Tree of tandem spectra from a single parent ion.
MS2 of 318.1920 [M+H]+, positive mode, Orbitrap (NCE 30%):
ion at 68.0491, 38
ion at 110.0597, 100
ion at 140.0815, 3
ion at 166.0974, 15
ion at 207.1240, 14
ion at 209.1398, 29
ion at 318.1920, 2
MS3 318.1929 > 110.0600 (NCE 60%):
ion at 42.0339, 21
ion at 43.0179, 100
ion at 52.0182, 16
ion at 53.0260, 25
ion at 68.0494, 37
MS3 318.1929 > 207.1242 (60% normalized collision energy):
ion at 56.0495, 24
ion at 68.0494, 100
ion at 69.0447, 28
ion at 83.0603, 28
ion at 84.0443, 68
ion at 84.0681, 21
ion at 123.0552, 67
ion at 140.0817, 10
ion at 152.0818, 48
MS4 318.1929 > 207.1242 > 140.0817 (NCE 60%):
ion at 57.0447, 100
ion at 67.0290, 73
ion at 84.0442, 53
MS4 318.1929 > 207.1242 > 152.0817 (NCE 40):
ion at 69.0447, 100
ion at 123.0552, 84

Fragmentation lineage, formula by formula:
C16H24N5O2+ -(C10H16N4O)-> C6H8NO+
C16H24N5O2+ -(C6H9NO)-> C10H15N4O+ -(C4H5N)-> C6H10N3O+
C16H24N5O2+ -(C6H9NO)-> C10H15N4O+ -(C3H5N)-> C7H10N3O+
1. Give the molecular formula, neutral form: C16H23N5O2
2. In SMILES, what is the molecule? COc1cc(C)nc(N2CCN(Cc3c(C)noc3C)CC2)n1
